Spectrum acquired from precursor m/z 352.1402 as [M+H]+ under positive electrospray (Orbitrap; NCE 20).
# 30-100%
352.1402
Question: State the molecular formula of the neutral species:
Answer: C18H17N5O3
Question: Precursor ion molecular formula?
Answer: C18H18N5O3+
Question: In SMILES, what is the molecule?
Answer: NC(=O)COc1ccc(C(=O)NCc2ccnc(-n3ccnc3)c2)cc1
